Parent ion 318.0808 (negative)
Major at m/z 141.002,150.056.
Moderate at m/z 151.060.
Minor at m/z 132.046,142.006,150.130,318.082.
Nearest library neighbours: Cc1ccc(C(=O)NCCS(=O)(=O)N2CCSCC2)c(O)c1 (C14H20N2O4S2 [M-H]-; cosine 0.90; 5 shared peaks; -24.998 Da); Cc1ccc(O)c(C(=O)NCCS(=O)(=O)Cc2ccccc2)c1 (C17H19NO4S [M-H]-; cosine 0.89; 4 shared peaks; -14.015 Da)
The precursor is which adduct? [M-H]-
Possible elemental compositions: C16H17NO4S (+0.8 ppm), C9H17N7O2S2 (-1.4 ppm), C13H16ClF2N3O2 (-5.7 ppm), C10H22ClNO6S (+7.6 ppm), C13H19Cl2N3O2 (+8.3 ppm); 57 CHNOPSFCl formulas within 10 ppm
Which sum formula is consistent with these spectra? C16H17NO4S
Give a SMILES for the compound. Cc1ccc(C(=O)NCCS(=O)(=O)c2ccccc2)c(O)c1
Which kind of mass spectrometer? Bruker timsTOF Pro 2
CE: 20 eV
Collision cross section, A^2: 165.6
